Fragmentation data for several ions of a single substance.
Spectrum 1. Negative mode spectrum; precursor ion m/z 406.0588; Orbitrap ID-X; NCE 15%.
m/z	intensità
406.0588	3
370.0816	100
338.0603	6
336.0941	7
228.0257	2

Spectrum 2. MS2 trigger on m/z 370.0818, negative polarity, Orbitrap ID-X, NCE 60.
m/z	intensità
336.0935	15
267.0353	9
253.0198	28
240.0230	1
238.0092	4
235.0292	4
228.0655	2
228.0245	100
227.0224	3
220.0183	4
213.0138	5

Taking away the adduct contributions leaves 371.0894 from 406.0588 as [M+Cl]-; 371.0891 from 370.0818 as [M-H]-.
FORMULA: C14H15F6N3S
FRAGMENTS: from the [M+Cl]- precursor, 370.0816 C14H14F6N3S-
SMILES: C1(CNC(=S)Nc2cc(C(F)(F)F)cc(C(F)(F)F)c2)CCCN1
